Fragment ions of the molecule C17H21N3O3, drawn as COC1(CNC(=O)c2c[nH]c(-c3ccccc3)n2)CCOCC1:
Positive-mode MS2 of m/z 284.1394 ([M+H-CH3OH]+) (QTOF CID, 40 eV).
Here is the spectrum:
S > 30 %: 171.0558
M 5–30 %: 116.0500	143.0616
W ≤ 5 %: 96.0814
Collision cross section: 170.8
